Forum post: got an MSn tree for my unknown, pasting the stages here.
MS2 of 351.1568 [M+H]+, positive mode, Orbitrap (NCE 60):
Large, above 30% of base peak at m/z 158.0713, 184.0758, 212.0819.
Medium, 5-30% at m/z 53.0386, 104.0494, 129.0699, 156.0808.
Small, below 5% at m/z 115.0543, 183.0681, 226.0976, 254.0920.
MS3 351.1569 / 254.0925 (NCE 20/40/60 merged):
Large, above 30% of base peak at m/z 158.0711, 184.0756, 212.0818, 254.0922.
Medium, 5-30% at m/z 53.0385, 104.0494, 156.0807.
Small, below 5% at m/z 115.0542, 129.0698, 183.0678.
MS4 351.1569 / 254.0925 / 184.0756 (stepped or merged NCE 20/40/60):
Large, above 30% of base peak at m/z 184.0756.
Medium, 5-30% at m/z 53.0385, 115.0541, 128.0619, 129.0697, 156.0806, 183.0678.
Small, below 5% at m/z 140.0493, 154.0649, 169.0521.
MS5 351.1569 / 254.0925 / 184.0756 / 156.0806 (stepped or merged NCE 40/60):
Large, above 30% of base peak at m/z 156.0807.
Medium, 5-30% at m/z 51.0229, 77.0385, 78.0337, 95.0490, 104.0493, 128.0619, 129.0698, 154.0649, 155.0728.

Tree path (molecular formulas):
C18H19N6O2+, minus C4H7N3 gives C14H12N3O2+
FORMULA: C18H18N6O2
SMILES: Cc1nc2c3ccccc3[nH]n2c(=O)c1CCC(=O)Nc1cnn(C)c1
NAME: EiM08-38283
